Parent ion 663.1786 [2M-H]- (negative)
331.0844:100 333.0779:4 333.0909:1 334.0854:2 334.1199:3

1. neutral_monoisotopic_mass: 332.0928
2. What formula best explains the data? C17H17ClN2O3
3. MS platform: Bruker timsTOF Pro 2
4. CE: 20 eV
5. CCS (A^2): 253.2
